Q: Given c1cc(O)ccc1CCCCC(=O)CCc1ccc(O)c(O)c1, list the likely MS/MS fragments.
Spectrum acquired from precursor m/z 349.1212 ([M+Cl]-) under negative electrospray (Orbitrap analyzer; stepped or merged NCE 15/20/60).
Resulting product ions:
313.1427|1.00 (C19H21O4-)
207.1019|0.36 (C12H15O3-)
122.0370|0.23 (C7H6O2-)
191.1072|0.09 (C12H15O2-)
93.0343|0.09 (C6H5O-)
121.0292|0.06 (C7H5O2-)
108.0214|0.04 (C6H4O2-)
106.0420|0.03 (C7H6O-)
137.0605|0.03 (C8H9O2-)
